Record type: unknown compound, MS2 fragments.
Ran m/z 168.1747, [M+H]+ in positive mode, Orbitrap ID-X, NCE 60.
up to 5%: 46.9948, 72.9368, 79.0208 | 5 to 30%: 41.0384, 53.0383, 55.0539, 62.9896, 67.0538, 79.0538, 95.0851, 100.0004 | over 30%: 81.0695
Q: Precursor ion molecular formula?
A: C11H22N+
Q: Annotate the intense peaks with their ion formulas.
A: 95.0851 C7H11+, 81.0695 C6H9+, 79.0538 C6H7+, 67.0538 C5H7+, 55.0539 C4H7+, 53.0383 C4H5+, 41.0384 C3H5+
Q: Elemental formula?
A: C11H21N
Q: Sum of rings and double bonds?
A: 2
Q: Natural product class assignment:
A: Terpenoids; Monoterpenoids
Q: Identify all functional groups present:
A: secondary amine
Q: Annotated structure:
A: CNC1(C)C2CCC(C2)C1(C)C
Q: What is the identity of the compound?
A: N,2,3,3-tetramethylbicyclo[2.2.1]heptan-2-amine
